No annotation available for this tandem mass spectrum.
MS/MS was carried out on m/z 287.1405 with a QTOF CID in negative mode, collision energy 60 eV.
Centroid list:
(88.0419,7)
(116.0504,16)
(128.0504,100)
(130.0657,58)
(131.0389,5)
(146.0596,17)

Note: [M-H]- assumed; M = 287.1405 + 1.0073 = 288.1478 Da.
Even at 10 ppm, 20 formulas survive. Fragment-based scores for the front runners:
C7H22FN6O3P +0.9 ppm, 100%
C16H20N2O3 +1.3 ppm, 100%
C10H21N6O2P +4.9 ppm, 51%
C9H17FN8O2 +6.7 ppm, 51%
C14H17FN6 -7.3 ppm, 94%
Tied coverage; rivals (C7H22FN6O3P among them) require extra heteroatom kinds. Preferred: C16H20N2O3, +1.3 ppm, RDBE 8.
Fragment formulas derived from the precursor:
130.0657 C9H8N-, loss of C7H11NO3
128.0504 C9H6N-, loss of C7H13NO3
116.0504 C8H6N-, loss of C8H13NO3
88.0419 C3H6NO2-, loss of C13H13NO
Proposed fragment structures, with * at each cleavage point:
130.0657 *Cc1c[nH]c2ccccc12
128.0504 *Cc1c[nH]c2ccccc12
116.0504 *c1c[nH]c2ccccc12
88.0419 *NCCC(=O)O*
What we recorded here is propan-2-yl 3-[2-(1H-indol-3-yl)acetamido]propanoate, with formula C16H20N2O3 and SMILES CC(C)OC(=O)CCNC(=O)Cc1c[nH]c2ccccc12.
